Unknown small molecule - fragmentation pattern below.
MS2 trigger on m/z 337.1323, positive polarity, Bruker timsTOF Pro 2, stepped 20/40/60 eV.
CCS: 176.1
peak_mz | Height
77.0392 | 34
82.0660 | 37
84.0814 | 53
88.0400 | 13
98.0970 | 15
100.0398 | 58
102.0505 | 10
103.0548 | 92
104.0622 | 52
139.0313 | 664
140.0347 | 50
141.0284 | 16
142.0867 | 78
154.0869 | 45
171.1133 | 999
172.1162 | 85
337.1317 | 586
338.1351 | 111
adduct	[M+H]+
diagnostic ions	77.0392 = phenyl
formula	C17H21ClN2O3
smiles	Cc1ccc(CC(=O)N2CCC(CN3CCOC3=O)C2)c(Cl)c1
